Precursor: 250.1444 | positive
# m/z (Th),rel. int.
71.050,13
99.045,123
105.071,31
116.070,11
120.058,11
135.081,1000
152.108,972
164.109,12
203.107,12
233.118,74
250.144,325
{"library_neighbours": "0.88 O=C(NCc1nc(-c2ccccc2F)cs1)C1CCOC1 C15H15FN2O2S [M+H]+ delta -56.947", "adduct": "[M+H]+", "neutral_mass": "249.1365", "candidate_formulas": "C11H20FNO4 (-2.1 ppm), C14H19NO3 (+2.5 ppm), C9H20ClN5O (+6.0 ppm), C12H16FN5 (-7.4 ppm), C7H16FN7O2 (+8.7 ppm); 8 CHNOPSFCl formulas within 10 ppm", "formula": "C14H19NO3", "fragments": "233.118 C14H17O3+; 152.108 C9H14NO+; 135.081 C9H11O+; 105.071 C8H9+; 99.045 C5H7O2+", "smiles": "COc1cccc(CCNC(=O)C2CCOC2)c1", "instrument": "Bruker timsTOF Pro 2", "collision_energy": "20 eV", "ccs": "156.9"}
